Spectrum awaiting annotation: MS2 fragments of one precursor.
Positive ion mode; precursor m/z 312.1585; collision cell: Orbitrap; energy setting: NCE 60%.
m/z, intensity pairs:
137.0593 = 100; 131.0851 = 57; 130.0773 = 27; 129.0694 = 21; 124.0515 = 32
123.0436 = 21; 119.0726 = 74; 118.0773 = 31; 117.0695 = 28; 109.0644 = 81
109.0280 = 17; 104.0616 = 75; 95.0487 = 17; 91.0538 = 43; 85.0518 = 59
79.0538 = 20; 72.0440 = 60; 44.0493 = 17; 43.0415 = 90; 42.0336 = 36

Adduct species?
[M+H]+
Monoisotopic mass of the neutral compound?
311.1521
Formula:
C19H21NO3
SMILES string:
COc1ccc(OCC(=O)N2CCC(c3ccccc3)C2)cc1
